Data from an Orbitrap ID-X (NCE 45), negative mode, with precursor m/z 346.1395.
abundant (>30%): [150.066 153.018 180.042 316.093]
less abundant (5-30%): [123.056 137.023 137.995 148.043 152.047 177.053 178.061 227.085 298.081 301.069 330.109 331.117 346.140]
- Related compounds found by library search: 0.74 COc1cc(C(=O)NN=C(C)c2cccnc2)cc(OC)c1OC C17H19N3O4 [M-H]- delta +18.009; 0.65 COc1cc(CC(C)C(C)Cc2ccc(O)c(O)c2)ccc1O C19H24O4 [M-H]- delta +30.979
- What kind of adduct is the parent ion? [M-H]-
- What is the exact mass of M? 347.1481
- Formula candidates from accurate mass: C12H25Cl2F2N5 (+3.7 ppm), C17H21N3O5 (-3.9 ppm), C20H23ClFNO (+4.5 ppm), C16H27FNO2PS (-4.7 ppm); 28 CHNOPSFCl formulas within 5 ppm
- What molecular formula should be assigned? C17H21N3O5
- Major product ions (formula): 316.093 C15H14N3O5-, 150.066 C7H8N3O-, 123.056 C6H7N2O-
- Identify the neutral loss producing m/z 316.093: C2H6
- SMILES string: c1(CNC(=O)c2cc(OC)c(OC)c(OC)c2)nc(=O)c(C)c(C)[nH]1
